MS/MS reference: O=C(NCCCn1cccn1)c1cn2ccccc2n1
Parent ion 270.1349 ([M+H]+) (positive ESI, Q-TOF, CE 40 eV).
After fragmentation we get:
strong (>30%): 145.0402 [C8H5N2O+]
medium (5-30%): 109.0765 [C6H9N2+] 117.0452 [C7H5N2+] 144.0559 [C8H6N3+] 174.0669 [C9H8N3O+]
weak (<5%): 81.0449 [C4H5N2+] 90.0341 [C6H4N+] 202.0976 [C11H12N3O+]
Ion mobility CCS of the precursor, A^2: 161.2
